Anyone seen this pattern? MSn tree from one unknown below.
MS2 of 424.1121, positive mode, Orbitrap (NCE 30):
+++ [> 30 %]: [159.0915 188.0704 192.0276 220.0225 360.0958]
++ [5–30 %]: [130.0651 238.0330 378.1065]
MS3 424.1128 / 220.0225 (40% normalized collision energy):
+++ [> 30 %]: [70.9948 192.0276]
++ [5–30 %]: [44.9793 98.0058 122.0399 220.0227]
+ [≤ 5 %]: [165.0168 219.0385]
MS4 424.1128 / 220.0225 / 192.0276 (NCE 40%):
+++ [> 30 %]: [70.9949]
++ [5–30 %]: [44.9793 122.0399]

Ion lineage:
C22H19FN3O3S+, minus C11H12N2O2 gives C11H7FNOS+, minus CO gives C10H7FNS+
Question: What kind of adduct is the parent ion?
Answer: [M+H]+
Question: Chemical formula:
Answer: C22H18FN3O3S
Question: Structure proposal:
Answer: c1cc(F)ccc1-c1nc(CC(=O)NC(Cc2c[nH]c3ccccc23)C(=O)O)cs1
